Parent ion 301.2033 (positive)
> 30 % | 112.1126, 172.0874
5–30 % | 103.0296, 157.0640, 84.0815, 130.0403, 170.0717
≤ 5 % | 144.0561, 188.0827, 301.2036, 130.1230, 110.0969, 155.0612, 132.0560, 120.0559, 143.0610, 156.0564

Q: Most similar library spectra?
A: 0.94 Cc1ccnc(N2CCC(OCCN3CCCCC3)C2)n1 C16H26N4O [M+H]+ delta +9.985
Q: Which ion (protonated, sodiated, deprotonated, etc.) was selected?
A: [M+H]+
Q: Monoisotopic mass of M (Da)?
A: 300.1950
Q: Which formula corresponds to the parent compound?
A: C17H24N4O
Q: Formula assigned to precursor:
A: C17H25N4O+
Q: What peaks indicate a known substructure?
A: 84.0815 = tetrahydropyridinium (piperidine type)
Q: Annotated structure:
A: N#Cc1ccc(N2CCC(OCCN3CCCCC3)C2)nc1
Q: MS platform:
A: Bruker timsTOF Pro 2
Q: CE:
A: 40 eV
Q: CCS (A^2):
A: 170.6
